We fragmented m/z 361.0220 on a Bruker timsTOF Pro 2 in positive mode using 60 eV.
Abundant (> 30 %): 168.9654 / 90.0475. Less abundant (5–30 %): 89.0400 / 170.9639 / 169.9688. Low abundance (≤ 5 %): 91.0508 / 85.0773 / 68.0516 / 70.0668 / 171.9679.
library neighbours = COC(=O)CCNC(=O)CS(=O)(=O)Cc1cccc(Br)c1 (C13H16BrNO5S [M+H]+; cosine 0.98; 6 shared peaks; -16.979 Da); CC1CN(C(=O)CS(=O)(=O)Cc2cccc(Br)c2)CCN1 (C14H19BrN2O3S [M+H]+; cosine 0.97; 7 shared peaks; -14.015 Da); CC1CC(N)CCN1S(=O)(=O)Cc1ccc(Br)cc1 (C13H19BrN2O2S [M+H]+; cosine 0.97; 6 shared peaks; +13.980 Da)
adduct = [M+H]+
neutral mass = 360.0143
formula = C13H17BrN2O3S
groups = amide; sulfone; primary amine; benzene ring; pyrrolidine; aryl bromide
smiles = NC1CCN(C(=O)CS(=O)(=O)Cc2cccc(Br)c2)C1
